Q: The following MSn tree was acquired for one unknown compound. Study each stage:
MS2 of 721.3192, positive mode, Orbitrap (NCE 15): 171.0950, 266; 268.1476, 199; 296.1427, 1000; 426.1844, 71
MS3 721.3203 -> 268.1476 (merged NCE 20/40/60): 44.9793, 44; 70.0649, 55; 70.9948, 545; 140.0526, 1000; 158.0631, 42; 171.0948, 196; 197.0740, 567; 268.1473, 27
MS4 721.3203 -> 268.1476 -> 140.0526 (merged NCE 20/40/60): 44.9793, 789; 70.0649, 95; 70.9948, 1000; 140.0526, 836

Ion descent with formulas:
C37H49N6O5S2+ -(C24H27N3O4S)-> C13H22N3OS+ -(C6H12N2O)-> C7H10NS+
Question: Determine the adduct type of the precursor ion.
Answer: [M+H]+
Question: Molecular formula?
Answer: C37H48N6O5S2
Question: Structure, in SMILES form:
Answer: C(c1ccccc1)C(NC(=O)OCc1cncs1)C(O)CC(Cc1ccccc1)NC(=O)C(NC(=O)N(C)Cc1csc(C(C)C)n1)C(C)C
Question: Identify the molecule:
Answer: ritonavir
